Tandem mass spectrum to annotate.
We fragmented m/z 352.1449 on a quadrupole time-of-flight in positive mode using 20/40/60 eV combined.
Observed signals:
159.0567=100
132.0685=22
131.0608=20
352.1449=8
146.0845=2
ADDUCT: [M+H]+
FORMULA: C15H21N5O3S
SMILES: CN(C)S(=O)(=O)N1CCN(C(=O)c2ccc3c(c2)ncn3C)CC1
